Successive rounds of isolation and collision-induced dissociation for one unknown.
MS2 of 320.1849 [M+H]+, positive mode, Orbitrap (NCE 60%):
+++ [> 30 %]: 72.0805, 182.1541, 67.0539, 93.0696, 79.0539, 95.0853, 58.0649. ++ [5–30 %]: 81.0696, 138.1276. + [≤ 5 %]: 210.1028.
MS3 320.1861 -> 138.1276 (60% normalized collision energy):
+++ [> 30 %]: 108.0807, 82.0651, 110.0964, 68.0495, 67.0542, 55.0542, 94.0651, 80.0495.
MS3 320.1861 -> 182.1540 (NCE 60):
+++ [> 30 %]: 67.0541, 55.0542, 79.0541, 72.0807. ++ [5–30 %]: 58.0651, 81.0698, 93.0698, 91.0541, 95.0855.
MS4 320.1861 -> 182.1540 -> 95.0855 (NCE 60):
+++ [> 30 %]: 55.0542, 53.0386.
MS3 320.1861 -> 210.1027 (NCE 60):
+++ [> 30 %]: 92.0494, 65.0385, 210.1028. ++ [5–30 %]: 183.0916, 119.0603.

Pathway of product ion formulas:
C18H26NO4+ -(C9H10O4)-> C9H16N+
C18H26NO4+ -(C7H6O3)-> C11H20NO+ -(C4H9NO)-> C7H11+
C18H26NO4+ -(C3H12NO3)-> C15H14O+
Which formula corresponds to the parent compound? C18H25NO4. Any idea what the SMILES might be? O=C(O)c1ccccc1OCCN1CCCC2(CCOCC2)C1.
